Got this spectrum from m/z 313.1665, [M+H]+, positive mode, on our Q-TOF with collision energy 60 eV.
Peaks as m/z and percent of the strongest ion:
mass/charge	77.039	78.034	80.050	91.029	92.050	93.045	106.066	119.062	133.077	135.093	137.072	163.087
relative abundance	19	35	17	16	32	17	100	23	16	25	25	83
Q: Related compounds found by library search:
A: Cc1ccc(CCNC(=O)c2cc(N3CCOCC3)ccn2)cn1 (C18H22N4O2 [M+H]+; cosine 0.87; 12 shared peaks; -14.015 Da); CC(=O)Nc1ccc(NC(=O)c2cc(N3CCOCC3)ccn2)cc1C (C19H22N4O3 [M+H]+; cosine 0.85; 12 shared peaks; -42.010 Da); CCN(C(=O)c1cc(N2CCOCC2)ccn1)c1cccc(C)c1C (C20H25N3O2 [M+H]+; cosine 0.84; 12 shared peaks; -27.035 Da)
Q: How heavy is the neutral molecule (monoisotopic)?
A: 312.1586
Q: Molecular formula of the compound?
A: C17H20N4O2
Q: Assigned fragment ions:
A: 163.087 C9H11N2O+, 106.066 C7H8N+, 78.034 C5H4N+
Q: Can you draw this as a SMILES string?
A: C(Cc1cccnc1)NC(=O)c1cc(N2CCOCC2)ccn1
